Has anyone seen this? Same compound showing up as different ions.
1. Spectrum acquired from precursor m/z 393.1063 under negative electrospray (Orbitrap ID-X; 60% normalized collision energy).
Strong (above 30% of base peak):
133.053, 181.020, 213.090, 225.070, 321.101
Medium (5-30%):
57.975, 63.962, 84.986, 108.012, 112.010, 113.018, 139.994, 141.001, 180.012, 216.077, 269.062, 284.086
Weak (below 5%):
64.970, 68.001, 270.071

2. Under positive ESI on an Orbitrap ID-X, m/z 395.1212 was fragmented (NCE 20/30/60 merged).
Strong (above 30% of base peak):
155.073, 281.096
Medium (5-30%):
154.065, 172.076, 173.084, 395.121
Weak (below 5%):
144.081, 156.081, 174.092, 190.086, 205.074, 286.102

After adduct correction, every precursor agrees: 394.1136 from 393.1063 as [M-H]-; 394.1139 from 395.1212 as [M+H]+.
- Chemical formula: C17H22N4O3S2
- Major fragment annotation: from the [M+H]+ precursor, 281.096 C13H17N2O3S+; 173.084 C11H11NO+; 172.076 C11H10NO+; 154.065 C11H8N+
- Top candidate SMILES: C1CCCN1c1ccc(S(=O)(=O)N(C)C)cc1C(=O)Nc1ncc(C)s1
